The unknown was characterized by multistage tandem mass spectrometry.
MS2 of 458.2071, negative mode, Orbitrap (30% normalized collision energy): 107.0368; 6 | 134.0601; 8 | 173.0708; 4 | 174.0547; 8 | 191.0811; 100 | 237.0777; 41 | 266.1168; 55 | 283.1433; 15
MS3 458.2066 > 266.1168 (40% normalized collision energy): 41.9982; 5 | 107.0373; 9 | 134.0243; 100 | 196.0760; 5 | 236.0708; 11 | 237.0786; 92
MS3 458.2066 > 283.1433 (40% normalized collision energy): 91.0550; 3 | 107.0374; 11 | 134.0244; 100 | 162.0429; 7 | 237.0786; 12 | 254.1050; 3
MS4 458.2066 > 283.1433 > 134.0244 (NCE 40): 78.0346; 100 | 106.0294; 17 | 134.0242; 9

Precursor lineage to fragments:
C27H28N3O4- -(C10H12N2O2)-> C17H16NO2-
C27H28N3O4- -(C10H9NO2)-> C17H19N2O2- -(C10H15N)-> C7H4NO2-
Q: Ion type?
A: [M-H]-
Q: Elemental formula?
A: C27H29N3O4
Q: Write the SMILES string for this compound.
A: CCOc1ccc(NC(=O)C(Cc2ccccc2)NC(=O)CNC(=O)c2ccc(C)cc2)cc1
